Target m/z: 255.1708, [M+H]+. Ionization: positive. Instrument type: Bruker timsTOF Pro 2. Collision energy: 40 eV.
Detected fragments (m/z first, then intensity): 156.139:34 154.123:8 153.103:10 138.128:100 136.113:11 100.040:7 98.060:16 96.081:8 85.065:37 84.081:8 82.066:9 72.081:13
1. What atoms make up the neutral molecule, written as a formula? C13H22N2O3
2. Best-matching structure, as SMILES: CNC(=O)CC(=O)N1CC(C)(C)OC2CCCC21
3. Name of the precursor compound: 3-[(4aR,7aR)-2,2-dimethyl-octahydrocyclopenta[b][1,4]oxazin-4-yl]-N-methyl-3-oxopropanamide
